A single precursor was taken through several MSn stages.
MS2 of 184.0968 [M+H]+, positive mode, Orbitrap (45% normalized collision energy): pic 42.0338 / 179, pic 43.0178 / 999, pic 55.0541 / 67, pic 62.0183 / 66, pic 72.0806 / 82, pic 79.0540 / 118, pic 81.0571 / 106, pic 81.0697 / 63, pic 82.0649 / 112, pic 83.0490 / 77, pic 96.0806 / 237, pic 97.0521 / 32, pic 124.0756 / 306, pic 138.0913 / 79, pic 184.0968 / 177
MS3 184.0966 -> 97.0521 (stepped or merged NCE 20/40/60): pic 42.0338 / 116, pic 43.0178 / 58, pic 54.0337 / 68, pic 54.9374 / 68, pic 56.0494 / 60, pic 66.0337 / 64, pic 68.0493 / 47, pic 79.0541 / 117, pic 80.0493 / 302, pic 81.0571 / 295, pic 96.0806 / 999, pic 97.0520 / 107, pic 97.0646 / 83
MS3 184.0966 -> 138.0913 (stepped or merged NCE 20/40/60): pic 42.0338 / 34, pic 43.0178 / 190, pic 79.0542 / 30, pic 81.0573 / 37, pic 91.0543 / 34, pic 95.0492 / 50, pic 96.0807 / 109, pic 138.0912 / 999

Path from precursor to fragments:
C9H14NO3+ -(C4H7O2)-> C5H7NO+
C9H14NO3+ -(CH2O2)-> C8H12NO+
1. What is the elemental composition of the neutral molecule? C9H13NO3
2. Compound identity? 2-(dimethyl-1,2-oxazol-4-yl)-2-methylpropanoic acid
3. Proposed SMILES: Cc1noc(C)c1C(C)(C)C(=O)O
